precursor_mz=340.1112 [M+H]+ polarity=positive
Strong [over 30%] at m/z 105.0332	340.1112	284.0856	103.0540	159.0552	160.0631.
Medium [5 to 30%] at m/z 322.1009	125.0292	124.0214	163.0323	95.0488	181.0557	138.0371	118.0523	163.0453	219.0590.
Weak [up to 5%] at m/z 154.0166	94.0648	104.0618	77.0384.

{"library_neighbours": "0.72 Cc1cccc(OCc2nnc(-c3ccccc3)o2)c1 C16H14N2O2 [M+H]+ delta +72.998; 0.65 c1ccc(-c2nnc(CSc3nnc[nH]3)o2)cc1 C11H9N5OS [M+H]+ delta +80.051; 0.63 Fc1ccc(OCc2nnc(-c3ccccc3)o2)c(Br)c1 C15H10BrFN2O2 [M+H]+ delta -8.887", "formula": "C18H17N3O2S", "fragments": "284.0856 C15H14N3OS+; 159.0552 C9H7N2O+; 105.0332 C7H5O+", "smiles": "c1(-c2ccccc2)nnc(CSc2ccc(NC(=O)CC)cc2)o1", "name": "N-(4-{[(5-PHENYL-1,3,4-OXADIAZOL-2-YL)METHYL]SULFANYL}PHENYL)PROPANAMIDE", "instrument": "Orbitrap ID-X", "collision_energy": "stepped or merged NCE 20/30/60"}
